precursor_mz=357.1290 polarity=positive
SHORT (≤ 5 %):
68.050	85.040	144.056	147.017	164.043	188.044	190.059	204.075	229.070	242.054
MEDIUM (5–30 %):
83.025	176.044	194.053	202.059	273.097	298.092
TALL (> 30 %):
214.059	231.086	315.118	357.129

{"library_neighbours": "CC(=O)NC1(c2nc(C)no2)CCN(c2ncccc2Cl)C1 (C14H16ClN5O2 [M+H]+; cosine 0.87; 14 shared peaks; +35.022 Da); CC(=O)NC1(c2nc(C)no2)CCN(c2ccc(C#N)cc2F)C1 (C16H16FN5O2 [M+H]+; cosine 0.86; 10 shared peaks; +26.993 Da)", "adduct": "[M+H]+", "neutral_mass": "356.1209", "candidate_formulas": "C15H20N2O8 (-0.7 ppm), C14H15F3N6O2 (+2.4 ppm), C11H19ClF6N4 (+4.2 ppm), C14H23F2O6P (+4.8 ppm), C20H13FN6 (+8.8 ppm); 96 CHNOPSFCl formulas within 10 ppm", "formula": "C14H15F3N6O2", "fragments": "315.118 C12H14F3N6O+; 231.086 C9H10F3N4+; 214.059 C9H7F3N3+; 202.059 C8H7F3N3+; 176.044 C6H5F3N3+", "smiles": "CC(=O)NC1(c2nc(C)no2)CCN(c2nccc(C(F)(F)F)n2)C1", "instrument": "Bruker timsTOF Pro 2", "collision_energy": "20/40/60 eV combined", "ccs": "179.5"}
